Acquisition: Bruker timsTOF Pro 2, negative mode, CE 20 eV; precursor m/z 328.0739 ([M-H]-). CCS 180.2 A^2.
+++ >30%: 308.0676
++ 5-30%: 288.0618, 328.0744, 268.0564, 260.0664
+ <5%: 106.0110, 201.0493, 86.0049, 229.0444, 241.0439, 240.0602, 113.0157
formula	C14H14F3N3OS
precursor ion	C14H13F3N3OS-
fragments	308.0676 C14H12F2N3OS-, 288.0618 C14H11FN3OS-, 268.0564 C14H10N3OS-, 260.0664 C13H11FN3S-, 106.0110 C3H2F2NO-
neutral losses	FH (hydrogen fluoride) to 308.0676
groups	amide; aniline nitrogen; benzene ring; thiazole; trifluoromethyl
smiles	FC(F)(F)CNC(=O)CNc1cccc(-c2nc(C)cs2)c1
name	2-{[3-(4-methyl-1,3-thiazol-2-yl)phenyl]amino}-N-(2,2,2-trifluoroethyl)acetamide
